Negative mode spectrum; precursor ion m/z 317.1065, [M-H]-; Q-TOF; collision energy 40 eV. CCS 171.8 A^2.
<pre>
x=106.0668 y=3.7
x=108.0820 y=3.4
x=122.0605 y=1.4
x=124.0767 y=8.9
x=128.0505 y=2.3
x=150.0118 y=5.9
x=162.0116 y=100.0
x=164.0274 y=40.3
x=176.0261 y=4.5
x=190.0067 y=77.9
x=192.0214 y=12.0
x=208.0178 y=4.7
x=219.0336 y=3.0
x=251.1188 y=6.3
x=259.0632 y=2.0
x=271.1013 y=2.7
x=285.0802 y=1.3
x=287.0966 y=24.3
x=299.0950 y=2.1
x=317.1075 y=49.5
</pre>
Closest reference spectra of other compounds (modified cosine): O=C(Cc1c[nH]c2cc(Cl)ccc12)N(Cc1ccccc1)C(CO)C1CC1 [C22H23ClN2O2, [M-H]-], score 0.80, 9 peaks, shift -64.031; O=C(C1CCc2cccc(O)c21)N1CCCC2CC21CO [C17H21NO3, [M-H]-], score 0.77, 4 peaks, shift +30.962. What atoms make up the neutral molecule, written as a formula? C17H19ClN2O2. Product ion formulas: 287.0966 C16H16ClN2O-; 251.1188 C16H15N2O-; 192.0214 C10H7ClNO-; 190.0067 C10H5ClNO-; 164.0274 C9H7ClN-; 162.0116 C9H5ClN-; 150.0118 C8H5ClN-; 124.0767 C7H10NO-. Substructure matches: amide; alcohol; benzene ring; indole; piperidine; aryl chloride. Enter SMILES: O=C(Cc1c[nH]c2cc(Cl)ccc12)N1CCCC2CC21CO. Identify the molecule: rac-2-(6-chloro-1H-indol-3-yl)-1-[(1R,6S)-1-(hydroxymethyl)-2-azabicyclo[4.1.0]heptan-2-yl]ethan-1-one.
